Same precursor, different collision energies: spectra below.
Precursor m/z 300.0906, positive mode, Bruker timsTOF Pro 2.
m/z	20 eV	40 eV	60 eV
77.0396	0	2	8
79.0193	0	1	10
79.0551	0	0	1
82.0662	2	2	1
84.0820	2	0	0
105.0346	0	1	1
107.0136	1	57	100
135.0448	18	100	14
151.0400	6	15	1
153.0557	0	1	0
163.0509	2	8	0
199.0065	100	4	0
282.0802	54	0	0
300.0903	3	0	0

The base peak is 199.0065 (C8H7O4S+) when the collision energy is low and 107.0136 (C6H3O2+) when it is high.
- What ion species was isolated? [M+H]+
- Formula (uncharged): C13H17NO5S
- SMILES: CC1(O)CCN(S(=O)(=O)c2ccc3c(c2)OCCO3)C1
